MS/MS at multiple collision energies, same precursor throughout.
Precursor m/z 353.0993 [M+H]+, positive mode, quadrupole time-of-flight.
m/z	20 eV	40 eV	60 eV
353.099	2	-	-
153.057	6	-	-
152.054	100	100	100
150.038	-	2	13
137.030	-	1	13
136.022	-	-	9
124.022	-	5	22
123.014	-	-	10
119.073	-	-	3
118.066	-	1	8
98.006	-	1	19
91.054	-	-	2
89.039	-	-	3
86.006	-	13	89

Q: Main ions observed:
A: 152.054 C8H10NS+; 150.038 C8H8NS+; 137.030 C7H7NS+; 124.022 C6H6NS+; 123.014 C6H5NS+; 98.006 C4H4NS+; 86.006 C3H4NS+
Q: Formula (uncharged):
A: C16H20N2O3S2
Q: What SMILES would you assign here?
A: COCc1cccc(S(=O)(=O)NC2(c3nccs3)CCCC2)c1
Q: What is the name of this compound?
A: 3-(methoxymethyl)-N-[1-(1,3-thiazol-2-yl)cyclopentyl]benzene-1-sulfonamide
